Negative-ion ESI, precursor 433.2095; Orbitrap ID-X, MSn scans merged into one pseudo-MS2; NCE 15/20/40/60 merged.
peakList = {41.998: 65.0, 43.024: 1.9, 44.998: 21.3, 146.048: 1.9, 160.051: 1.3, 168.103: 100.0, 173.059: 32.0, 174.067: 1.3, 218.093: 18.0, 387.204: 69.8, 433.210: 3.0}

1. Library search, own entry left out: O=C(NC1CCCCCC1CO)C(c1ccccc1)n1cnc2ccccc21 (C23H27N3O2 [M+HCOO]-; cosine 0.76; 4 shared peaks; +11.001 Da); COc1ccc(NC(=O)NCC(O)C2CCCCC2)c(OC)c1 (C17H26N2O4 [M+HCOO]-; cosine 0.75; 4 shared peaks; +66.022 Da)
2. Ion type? [M+HCOO]-
3. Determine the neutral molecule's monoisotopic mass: 388.2111
4. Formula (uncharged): C20H28N4O4
5. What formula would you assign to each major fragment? 387.204 C20H27N4O4-, 218.093 C11H12N3O2-, 173.059 C9H7N3O-, 168.103 C9H14NO2-, 41.998 CNO-
6. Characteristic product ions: 41.998 = cyanate
7. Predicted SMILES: O=C(NCC1(O)CCCCCC1)Nc1ccc2nc(N3CCOCC3)oc2c1
